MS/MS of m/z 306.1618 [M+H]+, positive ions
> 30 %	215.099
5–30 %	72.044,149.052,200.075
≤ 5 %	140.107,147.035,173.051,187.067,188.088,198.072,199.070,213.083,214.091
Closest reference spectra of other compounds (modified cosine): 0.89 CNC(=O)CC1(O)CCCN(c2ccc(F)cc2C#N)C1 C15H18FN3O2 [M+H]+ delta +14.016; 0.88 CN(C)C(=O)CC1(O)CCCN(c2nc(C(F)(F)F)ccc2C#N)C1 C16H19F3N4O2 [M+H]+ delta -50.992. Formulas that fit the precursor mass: C8H22ClF2N7O (+0.9 ppm), C16H20FN3O2 (+1.9 ppm), C13H24ClF4N (+3.9 ppm), C13H24FN3O2S (-9.2 ppm); 20 CHNOPSFCl formulas within 10 ppm. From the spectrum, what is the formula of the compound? C16H20FN3O2. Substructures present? amide, alcohol, aniline nitrogen, nitrile, benzene ring, piperidine, aryl fluoride. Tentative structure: CN(C)C(=O)CC1(O)CCCN(c2ccc(F)cc2C#N)C1. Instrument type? Bruker timsTOF Pro 2. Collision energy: 40 eV. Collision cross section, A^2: 165.2.
